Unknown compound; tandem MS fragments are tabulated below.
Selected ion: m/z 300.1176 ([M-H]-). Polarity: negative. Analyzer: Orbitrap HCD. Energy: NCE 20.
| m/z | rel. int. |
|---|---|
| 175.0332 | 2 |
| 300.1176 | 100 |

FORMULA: C16H19N3OS
GROUPS: amide, secondary amine, benzene ring, pyrrolidine, thiazole
SMILES: O=C(CCC1CCNC1)Nc1ccc(-c2nccs2)cc1
